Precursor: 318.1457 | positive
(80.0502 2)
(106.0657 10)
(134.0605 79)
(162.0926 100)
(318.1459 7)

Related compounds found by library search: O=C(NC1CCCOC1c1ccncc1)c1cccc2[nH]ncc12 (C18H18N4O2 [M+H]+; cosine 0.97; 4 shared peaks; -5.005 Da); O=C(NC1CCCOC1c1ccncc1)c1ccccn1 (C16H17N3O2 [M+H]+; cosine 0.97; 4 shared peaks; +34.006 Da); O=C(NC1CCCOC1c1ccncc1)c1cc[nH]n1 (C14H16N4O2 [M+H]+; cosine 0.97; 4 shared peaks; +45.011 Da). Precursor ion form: [M+H]+. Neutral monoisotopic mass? 317.1376. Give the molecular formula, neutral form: C16H19N3O4. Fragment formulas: 162.0926 C10H12NO+; 134.0605 C8H8NO+; 106.0657 C7H8N+. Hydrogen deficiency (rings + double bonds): 9. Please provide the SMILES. c1cnccc1C1OCCCC1NC(=O)c1cc(COC)on1. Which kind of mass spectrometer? Bruker timsTOF Pro 2. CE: 20/40/60 eV combined. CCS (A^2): 177.9.
